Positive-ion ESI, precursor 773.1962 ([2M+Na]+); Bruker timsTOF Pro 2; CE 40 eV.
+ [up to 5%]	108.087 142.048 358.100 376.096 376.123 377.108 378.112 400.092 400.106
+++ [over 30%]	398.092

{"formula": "C18H15F2N3O4", "precursor_ion": "C36H30F4N6NaO8+", "fragments": "398.092 C18H15F2N3NaO4+", "groups": "carboxylic acid, amide, benzene ring, imidazole, aryl fluoride", "smiles": "O=C(O)CC(NC(=O)Cn1c(=O)[nH]c2ccccc21)c1ccc(F)cc1F"}
